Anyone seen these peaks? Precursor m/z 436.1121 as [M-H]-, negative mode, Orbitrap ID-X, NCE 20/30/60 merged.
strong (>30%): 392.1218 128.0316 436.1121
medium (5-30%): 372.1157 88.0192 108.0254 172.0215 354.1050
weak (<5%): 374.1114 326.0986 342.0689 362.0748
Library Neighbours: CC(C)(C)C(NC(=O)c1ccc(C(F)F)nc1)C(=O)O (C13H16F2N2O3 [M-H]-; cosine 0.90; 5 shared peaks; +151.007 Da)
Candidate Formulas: C14H20FN5O10 (-0.1 ppm), C22H22ClF2NO4 (-2.7 ppm), C17H25ClF5NO2S (-4.8 ppm); 125 CHNOPSFCl formulas within 5 ppm
Formula: C22H22ClF2NO4
Fragments: 392.1218 C21H21ClF2NO2-, 372.1157 C21H20ClFNO2-, 128.0316 C6H4F2N-
Rdbe: 11
Class: Anilides
Smiles: CC1(C)CCC(C)(C)c2c1cc(C(=O)Nc1cc(F)c(C(=O)O)c(F)c1)c(O)c2Cl
